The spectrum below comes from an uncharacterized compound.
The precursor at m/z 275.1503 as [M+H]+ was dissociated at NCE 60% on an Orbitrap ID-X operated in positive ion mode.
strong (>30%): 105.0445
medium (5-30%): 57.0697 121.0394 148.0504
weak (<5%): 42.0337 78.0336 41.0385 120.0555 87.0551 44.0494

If [M+H]+ is correct, the neutral compound is 275.1503 - 1.0073 = 274.1430 Da.
Candidates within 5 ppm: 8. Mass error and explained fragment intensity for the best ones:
C14H18N4O2 +0.2 ppm, 100%
C9H21F3N4S -3.2 ppm, 20%
C9H19ClN8 +3.3 ppm, 39%
C11H19FN4O3 -4.0 ppm, 22%
C9H18F4N4O +4.9 ppm, 21%
C14H18N4O2 (+0.2 ppm, RDBE 8) gives the best fit to the product ions.
Subformula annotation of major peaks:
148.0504 C7H6N3O+, loss of C7H13NO
57.0697 C4H9+, loss of C10H10N4O2; butyl cation
42.0337 C2H4N+, loss of C12H15N3O2
Bond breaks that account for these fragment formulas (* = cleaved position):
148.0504 *c1nc(-c2ccncc2)no1
57.0697 *C(C)(C)C
Match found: C14H18N4O2 / CC(NC(=O)C(C)(C)C)c1nc(-c2ccncc2)no1
